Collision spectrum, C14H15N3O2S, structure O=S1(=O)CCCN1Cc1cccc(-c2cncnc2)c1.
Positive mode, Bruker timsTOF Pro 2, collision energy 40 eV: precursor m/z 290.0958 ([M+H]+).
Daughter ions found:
169.0770 11,
170.0844 100,
198.1033 52,
290.0971 3
Collision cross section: 166.6
